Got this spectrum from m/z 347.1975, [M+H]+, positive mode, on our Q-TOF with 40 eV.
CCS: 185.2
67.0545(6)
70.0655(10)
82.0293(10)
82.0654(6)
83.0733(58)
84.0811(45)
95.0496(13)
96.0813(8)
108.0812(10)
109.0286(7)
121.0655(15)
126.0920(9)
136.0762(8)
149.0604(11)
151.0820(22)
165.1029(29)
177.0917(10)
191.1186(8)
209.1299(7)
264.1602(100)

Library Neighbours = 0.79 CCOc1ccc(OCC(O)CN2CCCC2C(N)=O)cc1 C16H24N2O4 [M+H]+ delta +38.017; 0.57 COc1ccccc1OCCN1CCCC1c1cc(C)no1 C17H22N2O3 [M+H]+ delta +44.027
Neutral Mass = 346.1893
Formula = C19H26N2O4
Fragments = 264.1602 C15H22NO3+; 84.0811 C5H10N+; 83.0733 C5H9N+
Diagnostic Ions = 70.0655 = pyrrolinium (proline/pyrrolidine immonium)
Groups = alcohol; tertiary amine; benzene ring; pyrrolidine
Smiles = CCOc1ccc(OCC(O)CN2CCCC2c2cc(C)no2)cc1
